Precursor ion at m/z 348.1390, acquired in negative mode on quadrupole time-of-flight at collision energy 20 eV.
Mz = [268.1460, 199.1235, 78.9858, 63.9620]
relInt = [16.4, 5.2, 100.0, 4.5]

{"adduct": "[M-H]-", "neutral_mass": "349.1460", "candidate_formulas": "C17H23N3O3S (+0.8 ppm), C20H19F4N (+2.6 ppm), C12H18F3N7O2 (-3.2 ppm), C9H22ClF2N7O3 (+6.3 ppm), C13H24F4NO3P (+9.4 ppm); 60 CHNOPSFCl formulas within 10 ppm", "formula": "C17H23N3O3S", "fragments": "268.1460 C16H18N3O-; 199.1235 C13H15N2-; 78.9858 CH3O2S-; 63.9620 O2S-", "smiles": "CN(CC(=O)N1CCCCC1c1cc2ccccc2[nH]1)S(C)(=O)=O"}
